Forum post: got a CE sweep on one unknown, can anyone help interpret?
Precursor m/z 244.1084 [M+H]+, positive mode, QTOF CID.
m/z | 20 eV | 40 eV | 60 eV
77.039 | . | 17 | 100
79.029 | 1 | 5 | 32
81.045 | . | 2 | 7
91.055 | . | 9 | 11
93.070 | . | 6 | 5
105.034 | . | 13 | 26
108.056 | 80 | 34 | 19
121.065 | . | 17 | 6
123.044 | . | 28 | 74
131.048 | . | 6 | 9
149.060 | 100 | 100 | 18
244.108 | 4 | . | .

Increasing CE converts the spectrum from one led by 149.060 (C9H9O2+) to one led by 77.039 (C6H5+).
{"fragments": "149.060 C9H9O2+; 123.044 C7H7O2+; 121.065 C8H9O+; 108.056 C5H6N3+; 105.034 C7H5O+; 91.055 C7H7+; 79.029 C4H3N2+; 77.039 C6H5+", "formula": "C13H13N3O2", "smiles": "c1cnc(NCc2ccc3c(c2)OCCO3)nc1"}
